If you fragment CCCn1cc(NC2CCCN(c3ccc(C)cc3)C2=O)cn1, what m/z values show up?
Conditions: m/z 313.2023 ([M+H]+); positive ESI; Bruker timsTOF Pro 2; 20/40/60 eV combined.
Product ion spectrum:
strong (>30%): 160.113 178.134
medium (5-30%): 94.040 96.057 109.077 136.088 295.193 313.203
weak (<5%): 91.054 118.066 144.082 188.108
